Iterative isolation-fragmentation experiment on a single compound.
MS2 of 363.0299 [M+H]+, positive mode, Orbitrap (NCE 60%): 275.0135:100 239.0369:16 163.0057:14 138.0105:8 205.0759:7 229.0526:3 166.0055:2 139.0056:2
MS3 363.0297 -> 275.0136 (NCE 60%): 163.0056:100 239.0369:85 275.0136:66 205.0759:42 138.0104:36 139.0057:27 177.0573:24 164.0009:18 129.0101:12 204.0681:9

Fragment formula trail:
C17H13Cl2N2O3+ -(C3H4O3)-> C14H9Cl2N2+
Formula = C17H12Cl2N2O3
Name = Lorazepam acetate
Smiles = CC(=O)OC1N=C(c2ccccc2Cl)c2cc(Cl)ccc2NC1=O
